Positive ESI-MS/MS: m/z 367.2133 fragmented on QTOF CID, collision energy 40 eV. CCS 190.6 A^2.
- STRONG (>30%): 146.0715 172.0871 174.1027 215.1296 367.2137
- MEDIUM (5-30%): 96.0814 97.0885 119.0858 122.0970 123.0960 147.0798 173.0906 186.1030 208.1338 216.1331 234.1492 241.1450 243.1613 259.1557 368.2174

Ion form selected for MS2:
[M+H]+
If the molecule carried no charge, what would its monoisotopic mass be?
366.2056
Molecular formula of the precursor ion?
C21H27N4O2+
Annotated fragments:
241.1450 C14H17N4+; 215.1296 C12H15N4+; 174.1027 C10H12N3+; 172.0871 C10H10N3+; 146.0715 C8H8N3+
How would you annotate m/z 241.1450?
C14H17N4+
What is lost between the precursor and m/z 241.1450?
C7H10O2
Candidate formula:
C21H26N4O2
Count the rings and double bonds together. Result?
11
Which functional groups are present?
alcohol; tertiary amine; benzene ring; pyridine; piperidine
Identify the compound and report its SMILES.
Cc1ccccc1OCC(O)CN1CCCC(c2nnc3ccccn23)C1
